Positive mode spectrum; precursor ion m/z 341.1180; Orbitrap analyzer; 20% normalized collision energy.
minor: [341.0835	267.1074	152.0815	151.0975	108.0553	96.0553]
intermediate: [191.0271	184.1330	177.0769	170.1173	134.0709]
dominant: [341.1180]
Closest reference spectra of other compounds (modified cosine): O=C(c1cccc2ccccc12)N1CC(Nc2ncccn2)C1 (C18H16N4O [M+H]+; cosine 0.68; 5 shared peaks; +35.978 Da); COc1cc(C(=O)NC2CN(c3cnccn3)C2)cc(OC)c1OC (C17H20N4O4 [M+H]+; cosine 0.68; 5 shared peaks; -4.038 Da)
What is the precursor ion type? [M+H]+
Candidate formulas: C16H16N6OS (+0.3 ppm), C8H17F5N6OS (+0.7 ppm), C13H14F6N4 (-4.5 ppm); 41 CHNOPSFCl formulas within 5 ppm
Which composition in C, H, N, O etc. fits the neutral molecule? C16H16N6OS
Annotated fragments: 191.0271 C9H7N2OS+; 177.0769 C8H9N4O+; 134.0709 C7H8N3+
Number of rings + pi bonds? 12
Annotation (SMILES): c1ccnc(NC2CN(C(=O)c3sc(-n4cccc4)nc3C)C2)n1
